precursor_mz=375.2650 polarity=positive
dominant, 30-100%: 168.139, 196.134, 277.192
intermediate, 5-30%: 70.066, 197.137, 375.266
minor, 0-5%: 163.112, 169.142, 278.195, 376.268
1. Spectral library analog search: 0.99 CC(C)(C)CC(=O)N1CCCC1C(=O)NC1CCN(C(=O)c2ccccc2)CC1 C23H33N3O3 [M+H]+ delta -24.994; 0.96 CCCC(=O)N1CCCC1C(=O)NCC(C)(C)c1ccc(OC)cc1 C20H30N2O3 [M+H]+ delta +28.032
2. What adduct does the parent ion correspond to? [M+H]+
3. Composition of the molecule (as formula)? C22H34N2O3
4. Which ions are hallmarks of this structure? 70.066 = pyrrolinium (proline/pyrrolidine immonium)
5. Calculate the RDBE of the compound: 7
6. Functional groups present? amide; methoxy; benzene ring; pyrrolidine
7. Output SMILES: COc1ccc(C(C)(C)CNC(=O)C2CCCN2C(=O)CC(C)(C)C)cc1
8. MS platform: Bruker timsTOF Pro 2
9. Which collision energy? 20 eV
10. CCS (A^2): 193.4
